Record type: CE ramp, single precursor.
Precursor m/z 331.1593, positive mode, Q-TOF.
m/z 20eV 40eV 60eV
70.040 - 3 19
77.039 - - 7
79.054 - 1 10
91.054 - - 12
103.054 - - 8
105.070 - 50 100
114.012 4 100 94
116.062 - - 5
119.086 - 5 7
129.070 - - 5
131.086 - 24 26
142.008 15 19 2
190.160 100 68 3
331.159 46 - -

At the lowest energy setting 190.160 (C13H20N+) is the base peak; at the highest, 105.070 (C8H9+) is.
ADDUCT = [M+H]+
FRAGMENTS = 190.160 C13H20N+, 142.008 C4H4N3OS+, 131.086 C10H11+, 114.012 C3H4N3S+, 105.070 C8H9+, 91.054 C7H7+, 79.054 C6H7+, 70.040 C2H4N3+
FORMULA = C17H22N4OS
SMILES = n1nc[nH]c1SCC(=O)N1CCCC(Cc2ccc(C)cc2)C1
NAME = 1-{3-[(4-methylphenyl)methyl]piperidin-1-yl}-2-(4H-1,2,4-triazol-3-ylsulfanyl)ethan-1-one
